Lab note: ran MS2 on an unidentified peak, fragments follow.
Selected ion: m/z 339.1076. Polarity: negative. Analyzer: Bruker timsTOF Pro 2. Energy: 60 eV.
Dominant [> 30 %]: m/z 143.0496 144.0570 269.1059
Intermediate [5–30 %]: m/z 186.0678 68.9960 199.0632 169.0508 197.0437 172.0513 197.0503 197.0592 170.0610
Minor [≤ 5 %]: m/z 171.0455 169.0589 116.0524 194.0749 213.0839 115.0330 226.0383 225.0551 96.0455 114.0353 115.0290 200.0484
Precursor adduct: [M-H]-. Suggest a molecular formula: C15H15F3N4O2. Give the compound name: 1-[3-(1H-1,2,4-triazol-5-yl)benzoyl]-3-(trifluoromethyl)piperidin-3-ol. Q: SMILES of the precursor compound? O=C(c1cccc(-c2ncn[nH]2)c1)N1CCCC(O)(C(F)(F)F)C1.
